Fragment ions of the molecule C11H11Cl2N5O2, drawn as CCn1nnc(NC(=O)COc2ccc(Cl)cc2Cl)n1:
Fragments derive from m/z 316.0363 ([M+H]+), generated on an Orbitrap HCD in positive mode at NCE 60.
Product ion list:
# above 30% of base peak
55.029 / 85.063 / 112.050 / 113.069 / 126.041 / 139.006 / 146.976 / 174.971
# 5-30%
56.049 / 57.045 / 70.040 / 86.046 / 98.046 / 98.071 / 129.010 / 172.967
